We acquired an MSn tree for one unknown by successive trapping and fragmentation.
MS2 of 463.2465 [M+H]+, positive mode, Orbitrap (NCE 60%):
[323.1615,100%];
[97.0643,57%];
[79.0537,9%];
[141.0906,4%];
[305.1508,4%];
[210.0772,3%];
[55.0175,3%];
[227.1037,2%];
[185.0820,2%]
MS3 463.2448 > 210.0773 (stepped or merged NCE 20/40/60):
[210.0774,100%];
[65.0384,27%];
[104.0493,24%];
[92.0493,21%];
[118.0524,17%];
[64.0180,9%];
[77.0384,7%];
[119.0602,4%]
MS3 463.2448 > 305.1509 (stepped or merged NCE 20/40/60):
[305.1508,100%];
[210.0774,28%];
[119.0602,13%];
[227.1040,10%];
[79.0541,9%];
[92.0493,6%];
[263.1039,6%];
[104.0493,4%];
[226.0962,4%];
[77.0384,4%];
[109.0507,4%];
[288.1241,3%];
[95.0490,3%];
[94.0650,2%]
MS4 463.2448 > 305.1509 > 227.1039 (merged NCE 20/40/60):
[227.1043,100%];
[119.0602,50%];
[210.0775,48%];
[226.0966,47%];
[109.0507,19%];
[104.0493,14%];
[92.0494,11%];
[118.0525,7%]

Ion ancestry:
C25H31N6O3+ -(C14H23NO3)-> C11H8N5+
C25H31N6O3+ -(C8H14O3)-> C17H17N6+
Formula: C25H30N6O3
Smiles: Nc1ccc(-c2nc(N3CC4CCC(C3)O4)c3cnn(C4CCC5(CC4)OCCO5)c3n2)cc1
